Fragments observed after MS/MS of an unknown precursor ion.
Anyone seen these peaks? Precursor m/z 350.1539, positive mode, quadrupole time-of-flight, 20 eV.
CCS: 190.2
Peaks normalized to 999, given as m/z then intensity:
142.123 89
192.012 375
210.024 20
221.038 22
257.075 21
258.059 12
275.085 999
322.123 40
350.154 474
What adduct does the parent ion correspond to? [M+H]+. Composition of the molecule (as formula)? C17H23N3O3S. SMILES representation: Cc1ccc(-c2nc(C(=O)N3CCC(N(C)CCO)C3C)cs2)o1.
